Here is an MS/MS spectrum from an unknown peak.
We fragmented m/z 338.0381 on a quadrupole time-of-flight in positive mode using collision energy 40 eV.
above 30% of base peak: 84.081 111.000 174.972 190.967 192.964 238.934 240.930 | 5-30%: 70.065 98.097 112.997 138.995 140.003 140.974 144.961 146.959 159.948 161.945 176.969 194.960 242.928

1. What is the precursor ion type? [M+H]+
2. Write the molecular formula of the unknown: C13H17Cl2NO3S
3. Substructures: methoxy; sulfonamide; benzene ring; piperidine; aryl chloride
4. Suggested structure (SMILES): C1CCCN(S(=O)(=O)c2ccc(Cl)c(Cl)c2OC)C1C
